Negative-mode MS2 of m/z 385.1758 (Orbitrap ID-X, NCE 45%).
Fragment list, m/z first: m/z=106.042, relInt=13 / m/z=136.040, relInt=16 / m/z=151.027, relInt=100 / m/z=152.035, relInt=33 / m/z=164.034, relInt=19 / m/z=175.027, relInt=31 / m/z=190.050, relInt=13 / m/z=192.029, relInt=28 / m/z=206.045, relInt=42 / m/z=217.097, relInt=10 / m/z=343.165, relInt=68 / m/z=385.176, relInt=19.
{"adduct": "[M-H]-", "neutral_mass": "386.1842", "precursor_ion": "C21H25N2O5-", "fragments": "343.165 C19H23N2O4-; 206.045 C10H8NO4-; 151.027 C7H5NO3-", "formula": "C21H26N2O5", "rdbe": "10", "class": "Organoheterocyclic compounds > Benzoxazines > Benzoxazinones", "groups": "lactam, phenol, alcohol, methoxy, secondary amine, benzene ring", "smiles": "OC(CNC(C)(C)Cc1ccc(OC)cc1)c1cc(O)cc2c1OCC(=O)N2", "name": "Olodaterol"}
